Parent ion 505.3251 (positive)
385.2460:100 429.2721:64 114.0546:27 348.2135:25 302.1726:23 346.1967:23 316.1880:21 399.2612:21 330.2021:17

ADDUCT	[M+H]+
NEUTRAL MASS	504.3173
CANDIDATE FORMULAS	C24H40N8O4 (+1.1 ppm), C27H39F3N6 (-2.0 ppm), C20H44F3N6O3P (+2.7 ppm), C21H46F2N4O5S (+4.2 ppm); 57 CHNOPSFCl formulas within 5 ppm
FORMULA	C24H40N8O4
PRECURSOR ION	C24H41N8O4+
CLASS	Amines
NAME	dipyridamole
SMILES	OCCN(CCO)c1nc(N2CCCCC2)c2nc(N(CCO)CCO)nc(N3CCCCC3)c2n1
INSTRUMENT	Orbitrap ID-X
COLLISION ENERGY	60% (normalized)
